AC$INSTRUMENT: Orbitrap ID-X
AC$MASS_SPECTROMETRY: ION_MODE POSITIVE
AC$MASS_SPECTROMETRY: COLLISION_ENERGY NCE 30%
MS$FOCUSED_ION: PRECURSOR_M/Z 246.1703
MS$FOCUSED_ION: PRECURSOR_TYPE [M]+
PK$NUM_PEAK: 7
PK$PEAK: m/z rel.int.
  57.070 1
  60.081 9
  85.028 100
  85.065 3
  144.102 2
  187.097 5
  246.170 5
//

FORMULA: C12H24NO4+
SMILES: CCCCC(=O)OC(CC(=O)O)C[N+](C)(C)C
NAME: Valerylcarnitine
